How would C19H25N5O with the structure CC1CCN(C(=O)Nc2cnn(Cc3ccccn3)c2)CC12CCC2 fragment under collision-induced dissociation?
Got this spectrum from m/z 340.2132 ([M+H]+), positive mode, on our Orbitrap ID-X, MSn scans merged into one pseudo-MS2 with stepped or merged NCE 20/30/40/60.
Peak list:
peak 65.038 / 29 C5H5+; peak 81.070 / 4 C6H9+; peak 92.049 / 15 C6H6N+; peak 110.060 / 82 C6H8NO+; peak 140.143 / 14 C9H18N+; peak 201.077 / 100 C10H9N4O+; peak 340.213 / 35 C19H26N5O+
